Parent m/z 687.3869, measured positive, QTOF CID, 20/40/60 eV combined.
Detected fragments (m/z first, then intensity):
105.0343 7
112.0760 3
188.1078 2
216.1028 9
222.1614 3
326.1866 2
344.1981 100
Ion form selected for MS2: [2M+H]+
Provide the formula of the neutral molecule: C19H25N3O3
Double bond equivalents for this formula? 9
Anyone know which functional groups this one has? amide, lactam, benzene ring, piperidine
Substance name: 1-benzoyl-N-(1-methyl-6-oxopiperidin-3-yl)piperidine-3-carboxamide
Structure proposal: CN1CC(NC(=O)C2CCCN(C(=O)c3ccccc3)C2)CCC1=O
